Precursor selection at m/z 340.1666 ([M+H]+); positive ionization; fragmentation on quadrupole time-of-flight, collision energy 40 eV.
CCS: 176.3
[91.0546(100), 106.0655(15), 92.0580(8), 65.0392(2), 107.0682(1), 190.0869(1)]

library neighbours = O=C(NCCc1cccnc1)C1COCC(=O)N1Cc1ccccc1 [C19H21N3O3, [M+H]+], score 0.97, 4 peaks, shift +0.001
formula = C19H21N3O3
diagnostic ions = 91.0546 = benzyl/tropylium
smiles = O=C(NCCc1ccccn1)C1COCC(=O)N1Cc1ccccc1
